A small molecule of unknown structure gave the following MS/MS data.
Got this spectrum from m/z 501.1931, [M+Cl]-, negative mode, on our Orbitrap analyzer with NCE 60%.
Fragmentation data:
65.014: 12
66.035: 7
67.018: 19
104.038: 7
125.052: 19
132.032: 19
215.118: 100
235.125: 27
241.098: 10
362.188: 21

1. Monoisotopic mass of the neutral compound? 466.2241
2. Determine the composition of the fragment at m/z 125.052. C6H6FN2-
3. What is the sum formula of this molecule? C23H27FN8O2
4. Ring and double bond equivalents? 14
5. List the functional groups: amide; benzene ring; piperidine; aryl fluoride
6. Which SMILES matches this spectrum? n12nnnc1ccc(N1CCC(C(=O)Nc3ccc(F)c(NC(=O)C4CCCCC4)c3)CC1)n2
